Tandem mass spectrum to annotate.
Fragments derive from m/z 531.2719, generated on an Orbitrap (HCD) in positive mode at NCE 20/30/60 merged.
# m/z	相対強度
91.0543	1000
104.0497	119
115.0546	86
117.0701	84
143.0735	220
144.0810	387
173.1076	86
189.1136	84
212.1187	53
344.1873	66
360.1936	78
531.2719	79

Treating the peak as [M+H]+ leaves a neutral of 531.2719 - 1.0073 = 530.2646 Da.
136 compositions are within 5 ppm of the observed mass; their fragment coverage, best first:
C26H35FN6O5 -1.3 ppm, 100%
C22H31F5N10 -1.3 ppm, 100%
C30H30N10 -1.6 ppm, 100%
Equal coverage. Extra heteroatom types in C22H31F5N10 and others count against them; C30H30N10 stands (-1.6 ppm, RDBE 21).
With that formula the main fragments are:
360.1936 C20H22N7+, loss of C10H9N3
189.1136 C10H13N4+, loss of C20H18N6
91.0543 C7H7+, loss of C23H24N10; benzyl/tropylium
Confirmed: c1ccccc1Cn1cc(CN(Cc2cn(Cc3ccccc3)nn2)Cc2cn(Cc3ccccc3)nn2)nn1 (C30H30N10).
